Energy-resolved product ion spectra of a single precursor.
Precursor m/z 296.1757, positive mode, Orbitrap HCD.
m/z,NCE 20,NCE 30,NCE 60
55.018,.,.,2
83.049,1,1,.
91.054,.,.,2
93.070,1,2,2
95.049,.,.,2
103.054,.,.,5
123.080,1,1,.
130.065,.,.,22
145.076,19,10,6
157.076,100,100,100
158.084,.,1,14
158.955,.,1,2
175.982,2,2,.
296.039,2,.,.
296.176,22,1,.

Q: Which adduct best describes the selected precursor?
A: [M+H]+
Q: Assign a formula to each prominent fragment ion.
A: 158.084 C10H10N2+; 157.076 C10H9N2+; 145.076 C9H9N2+; 130.065 C9H8N+
Q: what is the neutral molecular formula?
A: C18H21N3O
Q: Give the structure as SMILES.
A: C1CCCC12CC2C(=O)NCc1ccc(-c2cnc[nH]2)cc1
